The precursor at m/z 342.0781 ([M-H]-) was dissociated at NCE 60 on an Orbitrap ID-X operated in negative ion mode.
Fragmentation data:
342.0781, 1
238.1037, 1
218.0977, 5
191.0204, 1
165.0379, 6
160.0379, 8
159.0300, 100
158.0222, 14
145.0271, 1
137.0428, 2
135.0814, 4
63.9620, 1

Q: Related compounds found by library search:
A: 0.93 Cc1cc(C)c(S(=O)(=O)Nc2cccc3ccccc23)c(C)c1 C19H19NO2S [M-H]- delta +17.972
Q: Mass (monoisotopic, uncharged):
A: 343.0854
Q: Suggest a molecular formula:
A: C16H16F3NO2S
Q: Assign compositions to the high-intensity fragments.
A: 165.0379 C9H9OS-, 160.0379 C7H5F3N-, 158.0222 C7H3F3N-
Q: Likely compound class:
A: Benzenoids > Benzene and substituted derivatives > Sulfanilides
Q: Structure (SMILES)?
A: Cc1cc(C)c(S(=O)(=O)Nc2cccc(C(F)(F)F)c2)c(C)c1
Q: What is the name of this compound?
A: m-3M3FBS
